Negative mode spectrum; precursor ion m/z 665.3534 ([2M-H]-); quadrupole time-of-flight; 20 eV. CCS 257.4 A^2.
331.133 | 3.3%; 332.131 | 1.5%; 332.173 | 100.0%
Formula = C16H23N5O3
Precursor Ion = C32H45N10O6-
